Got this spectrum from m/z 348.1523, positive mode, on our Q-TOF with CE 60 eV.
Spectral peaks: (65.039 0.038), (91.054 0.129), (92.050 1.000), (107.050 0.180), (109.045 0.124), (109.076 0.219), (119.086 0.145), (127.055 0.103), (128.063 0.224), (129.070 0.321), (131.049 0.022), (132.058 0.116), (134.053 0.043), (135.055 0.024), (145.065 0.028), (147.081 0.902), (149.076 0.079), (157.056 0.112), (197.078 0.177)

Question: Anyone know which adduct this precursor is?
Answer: [M+H]+
Question: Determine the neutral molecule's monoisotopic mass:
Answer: 347.1445
Question: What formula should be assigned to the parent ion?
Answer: C18H20F2N3O2+
Question: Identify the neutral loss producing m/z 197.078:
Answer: C7H9N3O
Question: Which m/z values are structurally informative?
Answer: 91.054 = benzyl/tropylium
Question: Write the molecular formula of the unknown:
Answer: C18H19F2N3O2
Question: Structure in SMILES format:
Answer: O=C(NCc1ccccn1)NC1CCCc2cc(OC(F)F)ccc21
